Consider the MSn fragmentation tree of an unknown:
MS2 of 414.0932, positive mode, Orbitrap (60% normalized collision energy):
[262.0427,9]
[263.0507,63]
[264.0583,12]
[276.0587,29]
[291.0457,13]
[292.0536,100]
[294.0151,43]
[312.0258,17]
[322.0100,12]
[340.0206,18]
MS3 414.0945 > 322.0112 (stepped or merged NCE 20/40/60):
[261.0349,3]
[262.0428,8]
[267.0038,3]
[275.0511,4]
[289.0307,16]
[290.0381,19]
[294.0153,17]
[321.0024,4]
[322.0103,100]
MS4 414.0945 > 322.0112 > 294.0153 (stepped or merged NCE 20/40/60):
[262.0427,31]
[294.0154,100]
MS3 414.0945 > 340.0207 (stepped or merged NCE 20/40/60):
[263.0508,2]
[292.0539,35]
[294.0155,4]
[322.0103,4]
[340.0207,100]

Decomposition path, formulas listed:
C20H20N3O3S2+ -(C4H12O2)-> C16H8N3OS2+ -(CO)-> C15H8N3S2+
C20H20N3O3S2+ -(C4H10O)-> C16H10N3O2S2+
1. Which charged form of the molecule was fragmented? [M+H]+
2. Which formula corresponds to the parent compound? C20H19N3O3S2
3. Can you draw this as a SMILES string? s1cnc2cc(Nc3ccnc4cc(O)c(S(=O)(=O)C(C)(C)C)cc34)ccc12
